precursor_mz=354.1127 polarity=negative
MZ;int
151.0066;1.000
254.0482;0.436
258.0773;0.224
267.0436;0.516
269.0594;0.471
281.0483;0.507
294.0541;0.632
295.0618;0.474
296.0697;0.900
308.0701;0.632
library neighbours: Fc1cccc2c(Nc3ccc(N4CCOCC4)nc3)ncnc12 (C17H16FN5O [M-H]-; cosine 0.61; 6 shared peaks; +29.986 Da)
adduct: [M-H]-
candidate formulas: C18H18ClN5O (0.0 ppm), C14H23ClFNO6 (+0.5 ppm), C14H24F2NO3PS (+4.8 ppm); 39 CHNOPSFCl formulas within 5 ppm
formula: C18H18ClN5O
rdbe: 12
class: Benzene and substituted derivatives / Aniline and substituted anilines
smiles: OCCCNc1cc(-c2ccnc(Nc3cccc(Cl)c3)n2)ccn1
instrument: Orbitrap ID-X
collision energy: 60% (normalized)
